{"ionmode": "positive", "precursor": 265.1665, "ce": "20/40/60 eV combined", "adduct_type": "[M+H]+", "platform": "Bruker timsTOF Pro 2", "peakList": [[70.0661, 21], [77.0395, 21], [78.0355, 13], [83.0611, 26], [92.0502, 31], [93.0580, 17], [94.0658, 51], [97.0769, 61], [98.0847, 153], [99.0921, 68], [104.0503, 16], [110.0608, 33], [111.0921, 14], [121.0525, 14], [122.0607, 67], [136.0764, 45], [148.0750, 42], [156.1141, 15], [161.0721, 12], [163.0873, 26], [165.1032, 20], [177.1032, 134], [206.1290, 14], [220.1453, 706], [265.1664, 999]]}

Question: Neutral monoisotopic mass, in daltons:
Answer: 264.1586
Question: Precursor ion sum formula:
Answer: C13H21N4O2+
Question: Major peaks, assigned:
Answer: 220.1453 C12H18N3O+, 177.1032 C10H13N2O+, 122.0607 C7H8NO+, 99.0921 C5H11N2+, 98.0847 C5H10N2+
Question: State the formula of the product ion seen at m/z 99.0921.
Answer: C5H11N2+
Question: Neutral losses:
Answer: CH3NO (formamide (or NH3 + CO)) to 220.1453
Question: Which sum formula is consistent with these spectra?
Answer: C13H20N4O2
Question: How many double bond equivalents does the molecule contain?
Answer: 6
Question: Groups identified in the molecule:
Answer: amide, methoxy, tertiary amine, pyridine, piperazine
Question: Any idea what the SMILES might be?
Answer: n1ccc(CN2CCN(CC(N)=O)CC2)cc1OC
